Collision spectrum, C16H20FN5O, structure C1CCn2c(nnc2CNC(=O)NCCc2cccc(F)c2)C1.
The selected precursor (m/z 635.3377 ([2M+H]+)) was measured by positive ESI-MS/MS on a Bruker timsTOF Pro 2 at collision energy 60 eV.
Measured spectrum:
Big peaks [30-100%]:
136.087 [C7H10N3+] 153.114 [C7H13N4+] 179.093 [C8H11N4O+] 318.172 [C16H21FN5O+]
Small peaks [0-5%]:
124.088
CCS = 238.8
